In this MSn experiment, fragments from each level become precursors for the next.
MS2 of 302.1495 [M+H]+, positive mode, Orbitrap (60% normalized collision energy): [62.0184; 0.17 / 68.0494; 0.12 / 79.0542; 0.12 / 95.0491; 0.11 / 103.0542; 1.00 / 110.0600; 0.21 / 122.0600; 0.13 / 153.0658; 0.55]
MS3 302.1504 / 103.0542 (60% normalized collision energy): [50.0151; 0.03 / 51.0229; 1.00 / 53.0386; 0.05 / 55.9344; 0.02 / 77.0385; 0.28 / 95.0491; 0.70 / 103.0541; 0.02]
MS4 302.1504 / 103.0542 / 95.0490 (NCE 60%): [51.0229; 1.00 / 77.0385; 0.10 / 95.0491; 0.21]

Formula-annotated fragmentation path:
C16H20N3O3+, minus C8H13N3O3 gives C8H7+
Q: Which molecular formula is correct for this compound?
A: C16H19N3O3
Q: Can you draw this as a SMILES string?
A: C1CN(CC(O)c2ccccc2)CC1c1cc(=O)[nH]c(=O)[nH]1
